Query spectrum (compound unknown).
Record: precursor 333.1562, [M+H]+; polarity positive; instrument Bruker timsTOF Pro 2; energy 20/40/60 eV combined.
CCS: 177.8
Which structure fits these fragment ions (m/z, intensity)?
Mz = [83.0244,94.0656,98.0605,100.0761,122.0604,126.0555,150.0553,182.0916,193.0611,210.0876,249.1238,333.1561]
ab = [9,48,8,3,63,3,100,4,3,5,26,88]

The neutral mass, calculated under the [M+H]+ assumption, is 333.1562 - 1.0073 = 332.1489 Da.
Exam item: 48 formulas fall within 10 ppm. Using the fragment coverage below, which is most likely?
C16H20N4O4 +1.4 ppm, 100%
C14H22F2N4OS +2.1 ppm, 100%
C11H21ClN8O2 +4.0 ppm, 100%
C10H21N8O3P +4.5 ppm, 100%
C14H17FN8O -6.1 ppm, 100%
Coverage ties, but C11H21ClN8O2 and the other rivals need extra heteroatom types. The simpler C16H20N4O4 is right (+1.4 ppm; RDBE 9).
Main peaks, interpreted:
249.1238 C13H17N2O3+, loss of C3H4N2O
210.0876 C9H12N3O3+, loss of C7H9NO
182.0916 C8H12N3O2+, loss of C8H9NO2
150.0553 C8H8NO2+, loss of C8H13N3O2
126.0555 C6H8NO2+, loss of C10H13N3O2
122.0604 C7H8NO+, loss of C9H13N3O3
98.0605 C5H8NO+, loss of C11H13N3O3
94.0656 C6H8N+, loss of C10H13N3O4
83.0244 C3H3N2O+, loss of C13H18N2O3
Parts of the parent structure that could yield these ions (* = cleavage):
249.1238 *C1C(C)OCCN1C(=O)c1oc(C2CC2)nc1C
210.0876 *C(=O)N1CCOC(C)C1c1nc(C)no1
182.0916 *N1CCOC(C)C1c1nc(C)no1
150.0553 *C(=O)c1oc(C2CC2)nc1C
Formula C16H20N4O4 - structure Cc1noc(C2C(C)OCCN2C(=O)c2oc(C3CC3)nc2C)n1.
